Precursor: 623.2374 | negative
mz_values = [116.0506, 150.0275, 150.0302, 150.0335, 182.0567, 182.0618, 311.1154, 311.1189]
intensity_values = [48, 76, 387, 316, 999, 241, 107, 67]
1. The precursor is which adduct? [2M-H]-
2. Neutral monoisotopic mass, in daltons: 312.1222
3. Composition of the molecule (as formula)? C16H16N4O3
4. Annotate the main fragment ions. 311.1154 C16H15N4O3-, 182.0618 C12H8NO-, 182.0567 C7H8N3O3-, 150.0335 C11H4N-, 150.0302 C6H4N3O2-
5. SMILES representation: COC(=O)C(Cc1c[nH]c2ccccc12)NC(=O)c1cc[nH]n1
6. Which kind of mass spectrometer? Bruker timsTOF Pro 2
7. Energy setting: 40 eV
8. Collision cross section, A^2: 231.4
